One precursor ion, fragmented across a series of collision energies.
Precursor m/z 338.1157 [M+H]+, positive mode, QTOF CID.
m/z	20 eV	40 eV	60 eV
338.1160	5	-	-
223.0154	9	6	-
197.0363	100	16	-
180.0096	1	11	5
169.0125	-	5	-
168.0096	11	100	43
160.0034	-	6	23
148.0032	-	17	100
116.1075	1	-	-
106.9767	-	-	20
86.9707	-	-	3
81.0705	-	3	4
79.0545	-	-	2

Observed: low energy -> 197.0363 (C6H8F3N2S+) base peak; high energy -> 148.0032 (C5H4F2NS+) base peak.
Fragments	197.0363 C6H8F3N2S+; 180.0096 C6H5F3NS+; 168.0096 C5H5F3NS+; 148.0032 C5H4F2NS+
Formula	C13H18F3N3O2S
Smiles	O=C(NCCc1nc(C(F)(F)F)cs1)NC1CCC(O)CC1
